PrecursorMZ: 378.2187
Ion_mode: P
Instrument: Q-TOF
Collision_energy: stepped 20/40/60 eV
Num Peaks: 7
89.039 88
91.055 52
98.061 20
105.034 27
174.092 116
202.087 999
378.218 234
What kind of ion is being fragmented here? [M+H]+
Parent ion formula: C23H28N3O2+
What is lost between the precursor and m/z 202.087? C11H16N2
Top-ranked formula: C23H27N3O2
double_bond_equivalents: 12
Which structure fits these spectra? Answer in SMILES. Cc1ccccc1N1CCN(C(=O)c2ccc(CN3CCCC3=O)cc2)CC1
